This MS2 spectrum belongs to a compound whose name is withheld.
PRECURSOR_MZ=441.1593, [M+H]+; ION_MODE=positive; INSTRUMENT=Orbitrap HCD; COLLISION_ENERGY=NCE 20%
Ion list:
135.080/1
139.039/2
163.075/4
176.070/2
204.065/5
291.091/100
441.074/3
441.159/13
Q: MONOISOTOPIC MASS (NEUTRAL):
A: 440.1518
Q: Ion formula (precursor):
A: C22H25N4O4S+
Q: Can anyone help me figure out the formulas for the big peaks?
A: 291.091 C13H15N4O2S+; 163.075 C10H11O2+
Q: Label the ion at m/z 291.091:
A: C13H15N4O2S+
Q: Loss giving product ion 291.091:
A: C9H10O2
Q: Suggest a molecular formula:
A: C22H24N4O4S
Q: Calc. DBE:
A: 13
Q: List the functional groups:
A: ketone, benzene ring, thiophene, pyrimidine
Q: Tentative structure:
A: CCOc1ccc(C(=O)Cn2nc3n(CCC(C)C)c(=O)c4sccc4n3c2=O)cc1
